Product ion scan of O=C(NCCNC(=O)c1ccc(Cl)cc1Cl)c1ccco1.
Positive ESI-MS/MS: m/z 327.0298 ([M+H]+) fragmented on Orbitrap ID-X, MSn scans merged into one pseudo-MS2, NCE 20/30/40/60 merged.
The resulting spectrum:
<mz_array>74.0149 86.9631 95.0126 108.9838 137.0709 138.0549 156.0806 172.9555 172.9666 215.9979 327.0303</mz_array>
<intensity_array>14 12 57 56 29 43 13 100 51 44 12</intensity_array>
